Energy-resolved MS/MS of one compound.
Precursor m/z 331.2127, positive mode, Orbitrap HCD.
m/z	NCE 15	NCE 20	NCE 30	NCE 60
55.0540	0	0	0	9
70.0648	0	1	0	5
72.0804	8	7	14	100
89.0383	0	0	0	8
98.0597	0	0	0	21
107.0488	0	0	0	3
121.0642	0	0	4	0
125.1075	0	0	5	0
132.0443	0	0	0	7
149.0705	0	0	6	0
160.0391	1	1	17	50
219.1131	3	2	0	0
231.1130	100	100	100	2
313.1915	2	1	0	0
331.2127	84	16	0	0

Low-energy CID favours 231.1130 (C13H15N2O2+), whereas high-energy CID favours 72.0804 (C4H10N+).
Which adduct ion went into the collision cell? [M+H]+
Base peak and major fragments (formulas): 231.1130 C13H15N2O2+; 160.0391 C9H6NO2+; 98.0597 C5H8NO+; 72.0804 C4H10N+
Which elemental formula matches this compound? C18H26N4O2
Give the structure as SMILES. CN1CCN(C(=O)c2ccc(CNC(=O)N3CCCC3)cc2)CC1
